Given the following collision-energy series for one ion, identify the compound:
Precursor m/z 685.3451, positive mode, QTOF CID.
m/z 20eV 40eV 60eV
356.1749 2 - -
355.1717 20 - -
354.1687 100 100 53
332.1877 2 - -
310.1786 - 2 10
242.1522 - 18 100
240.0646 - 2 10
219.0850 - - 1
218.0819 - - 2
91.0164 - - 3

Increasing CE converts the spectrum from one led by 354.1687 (C19H25NNaO4+) to one led by 242.1522 (C14H21NNaO+).
1. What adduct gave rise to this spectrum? [2M+Na]+
2. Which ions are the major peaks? 354.1687 C19H25NNaO4+; 310.1786 C18H25NNaO2+; 242.1522 C14H21NNaO+
3. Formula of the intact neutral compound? C19H25NO4
4. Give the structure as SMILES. c1(NC(=O)C2(C(=O)O)CC2)cccc(COC2CCCC(C)C2)c1
5. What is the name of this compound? 1-[(3-{[(3-methylcyclohexyl)oxy]methyl}phenyl)carbamoyl]cyclopropane-1-carboxylic acid
